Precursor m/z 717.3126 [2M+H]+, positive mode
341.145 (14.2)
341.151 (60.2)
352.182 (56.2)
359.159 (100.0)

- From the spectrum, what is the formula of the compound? C19H22N2O5
- Fragment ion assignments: 359.159 C19H23N2O5+; 341.151 C19H21N2O4+
- Any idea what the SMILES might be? CNC(=O)C1CCC(C(=O)O)N(C(=O)Cc2coc3cc(C)ccc23)C1
- Molecule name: (2S,5S)-1-[2-(6-methyl-1-benzofuran-3-yl)acetyl]-5-(methylcarbamoyl)piperidine-2-carboxylic acid
- Which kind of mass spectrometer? Bruker timsTOF Pro 2
- CE: 20 eV
- CCS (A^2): 245.1
